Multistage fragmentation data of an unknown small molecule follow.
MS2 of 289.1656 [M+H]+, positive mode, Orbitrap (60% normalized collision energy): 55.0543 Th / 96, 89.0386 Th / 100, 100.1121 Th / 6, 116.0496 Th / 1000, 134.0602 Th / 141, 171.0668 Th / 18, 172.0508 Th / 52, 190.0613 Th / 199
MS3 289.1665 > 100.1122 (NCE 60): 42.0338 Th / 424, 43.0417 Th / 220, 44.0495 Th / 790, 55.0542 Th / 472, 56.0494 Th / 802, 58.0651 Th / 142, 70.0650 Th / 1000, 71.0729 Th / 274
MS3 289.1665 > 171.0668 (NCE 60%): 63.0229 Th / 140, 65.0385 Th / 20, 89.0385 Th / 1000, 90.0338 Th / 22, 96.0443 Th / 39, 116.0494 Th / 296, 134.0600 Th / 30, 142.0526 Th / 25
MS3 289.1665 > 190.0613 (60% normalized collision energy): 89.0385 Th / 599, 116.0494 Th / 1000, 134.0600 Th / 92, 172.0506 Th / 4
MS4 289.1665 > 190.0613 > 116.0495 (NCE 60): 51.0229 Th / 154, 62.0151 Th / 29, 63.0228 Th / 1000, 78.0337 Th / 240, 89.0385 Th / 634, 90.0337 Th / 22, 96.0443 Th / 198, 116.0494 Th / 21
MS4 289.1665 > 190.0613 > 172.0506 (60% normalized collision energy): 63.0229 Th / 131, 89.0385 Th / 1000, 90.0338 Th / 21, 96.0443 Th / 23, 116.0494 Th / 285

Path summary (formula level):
C15H21N4O2+ -(C9H7N3O2)-> C6H14N+
C15H21N4O2+ -(C6H14O2)-> C9H7N4+
Question: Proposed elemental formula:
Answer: C15H20N4O2
Question: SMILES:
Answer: CCC(C)C(CO)NC(=O)c1cc(-c2ccccn2)n[nH]1
